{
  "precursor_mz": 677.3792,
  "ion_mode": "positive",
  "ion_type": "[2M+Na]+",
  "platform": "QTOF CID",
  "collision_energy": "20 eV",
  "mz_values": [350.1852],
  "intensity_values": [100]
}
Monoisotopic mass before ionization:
327.1947
Elemental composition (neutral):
C19H25N3O2
Compute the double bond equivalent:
9
